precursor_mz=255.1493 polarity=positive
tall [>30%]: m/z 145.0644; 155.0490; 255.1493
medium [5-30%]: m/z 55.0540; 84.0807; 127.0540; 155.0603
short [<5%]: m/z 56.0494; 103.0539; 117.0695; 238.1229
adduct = [M+H]+
neutral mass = 254.1419
formula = C16H18N2O
fragments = 155.0490 C11H7O+; 127.0540 C10H7+; 84.0807 C5H10N+; 56.0494 C3H6N+; 55.0540 C4H7+
diagnostic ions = 84.0807 = tetrahydropyridinium (piperidine type)
smiles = c12ccccc1cc(C(=O)NC1CCNCC1)cc2
instrument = Orbitrap ID-X
collision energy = merged NCE 20/30/60
